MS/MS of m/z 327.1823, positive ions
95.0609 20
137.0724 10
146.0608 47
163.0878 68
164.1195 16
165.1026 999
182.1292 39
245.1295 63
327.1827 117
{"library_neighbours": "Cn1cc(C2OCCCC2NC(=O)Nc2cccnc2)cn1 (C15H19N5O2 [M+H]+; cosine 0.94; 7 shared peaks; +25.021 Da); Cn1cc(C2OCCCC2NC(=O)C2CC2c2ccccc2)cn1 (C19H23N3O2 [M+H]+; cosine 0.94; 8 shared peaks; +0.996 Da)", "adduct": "[M+H]+", "candidate_formulas": "C18H22N4O2 (+2.3 ppm), C13H28FN2O4P (-6.3 ppm), C15H28F2O3S (+7.1 ppm); 33 CHNOPSFCl formulas within 10 ppm", "formula": "C18H22N4O2", "fragments": "245.1295 C14H17N2O2+; 182.1292 C9H16N3O+; 165.1026 C9H13N2O+; 163.0878 C9H11N2O+; 146.0608 C9H8NO+", "rdbe": "10", "smiles": "Cn1cc(C2OCCCC2NC(=O)C2CC2c2cccnc2)cn1", "instrument": "Bruker timsTOF Pro 2", "collision_energy": "20 eV", "ccs": "177.6"}
